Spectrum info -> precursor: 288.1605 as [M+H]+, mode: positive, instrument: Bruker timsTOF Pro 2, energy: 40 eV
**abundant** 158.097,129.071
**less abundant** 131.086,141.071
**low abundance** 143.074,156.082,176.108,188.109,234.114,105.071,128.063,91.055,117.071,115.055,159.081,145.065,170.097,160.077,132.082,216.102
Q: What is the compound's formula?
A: C17H21NO3
Q: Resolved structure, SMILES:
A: O=C(COCC1CC1)N1CCC2(C1)OCc1ccccc12
